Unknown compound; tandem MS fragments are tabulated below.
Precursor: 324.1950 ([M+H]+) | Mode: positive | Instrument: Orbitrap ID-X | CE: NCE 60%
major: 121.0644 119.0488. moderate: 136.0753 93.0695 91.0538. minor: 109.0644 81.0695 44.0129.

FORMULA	C21H25NO2
SMILES	N(CC1(c2ccc(OC)cc2)CCCC1)C(=O)c1ccc(C)cc1
